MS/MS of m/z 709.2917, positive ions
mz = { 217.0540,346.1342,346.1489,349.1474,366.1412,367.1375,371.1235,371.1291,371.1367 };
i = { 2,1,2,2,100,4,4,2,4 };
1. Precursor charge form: [2M+Na]+
2. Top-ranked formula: C16H20F3N3O2
3. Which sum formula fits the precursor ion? C32H40F6N6NaO4+
4. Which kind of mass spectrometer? Bruker timsTOF Pro 2
5. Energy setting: 40 eV
6. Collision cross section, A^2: 247.2
